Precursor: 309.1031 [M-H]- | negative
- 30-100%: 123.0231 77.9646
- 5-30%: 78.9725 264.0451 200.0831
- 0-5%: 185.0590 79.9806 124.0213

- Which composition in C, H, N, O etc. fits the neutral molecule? C13H18N4O3S
- Exercise: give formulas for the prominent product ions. 264.0451 C11H10N3O3S-, 200.0831 C11H10N3O-, 123.0231 C2H7N2O2S-, 78.9725 HNO2S-, 77.9646 NO2S-
- Which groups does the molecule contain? methoxy, sulfonamide, benzene ring, imidazole
- Annotated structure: COc1ccc(-c2c[nH]c(CNS(=O)(=O)N(C)C)n2)cc1
- Instrument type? Bruker timsTOF Pro 2
- Which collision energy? stepped 20/40/60 eV
- Collision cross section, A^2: 183.5
